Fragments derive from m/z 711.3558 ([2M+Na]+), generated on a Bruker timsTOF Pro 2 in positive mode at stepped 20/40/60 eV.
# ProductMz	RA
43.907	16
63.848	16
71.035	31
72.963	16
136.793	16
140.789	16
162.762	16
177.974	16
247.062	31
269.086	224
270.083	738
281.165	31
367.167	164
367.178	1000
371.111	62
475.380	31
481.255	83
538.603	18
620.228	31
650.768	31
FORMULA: C18H24N4O3
GROUPS: amide; pyrazole
SMILES: Cn1nc(C(=O)NC2CC=CCC2)c(O)c1C(=O)NC1CC=CCC1
